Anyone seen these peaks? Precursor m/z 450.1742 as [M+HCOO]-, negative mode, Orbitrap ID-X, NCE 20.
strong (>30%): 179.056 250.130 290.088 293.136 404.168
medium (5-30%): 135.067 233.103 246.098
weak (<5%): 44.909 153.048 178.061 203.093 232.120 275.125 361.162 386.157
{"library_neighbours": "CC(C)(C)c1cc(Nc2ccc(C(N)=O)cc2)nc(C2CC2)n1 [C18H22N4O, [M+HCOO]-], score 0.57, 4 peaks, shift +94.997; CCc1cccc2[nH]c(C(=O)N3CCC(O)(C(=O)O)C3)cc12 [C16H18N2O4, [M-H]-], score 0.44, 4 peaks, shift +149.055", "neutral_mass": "405.1761", "candidate_formulas": "C17H23N7O5 (-0.2 ppm), C14H32NO10P (-1.0 ppm), C20H28ClN5S (+1.5 ppm); 51 CHNOPSFCl formulas within 5 ppm", "formula": "C17H23N7O5", "class": "Organic acids and derivatives > Carboxylic acids and derivatives > Amino acids, peptides, and analogues", "name": "Taltirelin", "smiles": "CN1C(=O)CC(C(=O)NC(Cc2cnc[nH]2)C(=O)N2CCCC2C(N)=O)NC1=O"}
